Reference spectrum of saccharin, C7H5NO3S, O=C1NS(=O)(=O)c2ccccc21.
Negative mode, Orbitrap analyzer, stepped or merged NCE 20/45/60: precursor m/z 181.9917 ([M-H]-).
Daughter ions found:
[181.992,100]; [105.960,3]; [61.970,2]; [41.998,43].
